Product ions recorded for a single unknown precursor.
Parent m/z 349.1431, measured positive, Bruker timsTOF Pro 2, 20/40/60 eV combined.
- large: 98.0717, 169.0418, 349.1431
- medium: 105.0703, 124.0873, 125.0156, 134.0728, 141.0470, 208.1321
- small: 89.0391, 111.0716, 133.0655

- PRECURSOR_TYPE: [M+H]+
- MolecularFormula: C17H21ClN4O2
- Structure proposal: Cc1ccc(Cl)c(OC(C)C(=O)N2CC(n3nc(C)nc3C)C2)c1
